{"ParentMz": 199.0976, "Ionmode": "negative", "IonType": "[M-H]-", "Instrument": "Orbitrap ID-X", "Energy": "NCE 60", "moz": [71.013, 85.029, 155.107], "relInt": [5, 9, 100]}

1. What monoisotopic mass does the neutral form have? 200.1049
2. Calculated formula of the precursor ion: C10H15O4-
3. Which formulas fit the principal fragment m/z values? 85.029 C4H5O2-, 71.013 C3H3O2-
4. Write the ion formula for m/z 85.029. C4H5O2-
5. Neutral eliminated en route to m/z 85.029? C6H10O2
6. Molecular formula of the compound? C10H16O4
7. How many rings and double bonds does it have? 3
8. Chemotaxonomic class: Organic acids and derivatives / Carboxylic acids and derivatives
9. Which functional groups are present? carboxylic acid
10. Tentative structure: CC1(C(=O)O)CCC(C(=O)O)C1(C)C
